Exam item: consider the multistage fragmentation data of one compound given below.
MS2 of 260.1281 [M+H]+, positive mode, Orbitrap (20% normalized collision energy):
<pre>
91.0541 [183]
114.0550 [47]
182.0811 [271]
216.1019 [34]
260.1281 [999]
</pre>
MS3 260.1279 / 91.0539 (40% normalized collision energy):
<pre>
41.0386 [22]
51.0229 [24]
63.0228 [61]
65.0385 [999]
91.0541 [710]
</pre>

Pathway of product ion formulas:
C15H18NO3+, minus C8H11NO3 gives C7H7+
Suggest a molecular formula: C15H17NO3
Give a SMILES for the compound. O=C1N(Cc2ccccc2)CC2(OCCO2)C12CC2
